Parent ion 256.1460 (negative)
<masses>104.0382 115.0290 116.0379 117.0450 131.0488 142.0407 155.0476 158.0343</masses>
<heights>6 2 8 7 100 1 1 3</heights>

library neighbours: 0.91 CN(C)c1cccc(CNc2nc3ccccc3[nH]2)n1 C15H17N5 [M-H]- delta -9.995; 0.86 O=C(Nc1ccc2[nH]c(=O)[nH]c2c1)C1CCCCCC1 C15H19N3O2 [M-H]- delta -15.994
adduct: [M-H]-
candidate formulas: C7H21ClFN7 (+0.7 ppm), C15H19N3O (+1.8 ppm), C10H19F4N3 (+6.9 ppm), C8H16FN9 (+7.8 ppm); 8 CHNOPSFCl formulas within 10 ppm
formula: C15H19N3O
smiles: c1c(NC(=O)CC2CCCCC2)ccc2nc[nH]c12
name: N-(1H-1,3-benzodiazol-6-yl)-2-cyclohexylacetamide
instrument: Bruker timsTOF Pro 2
collision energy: 60 eV
ccs: 165.8
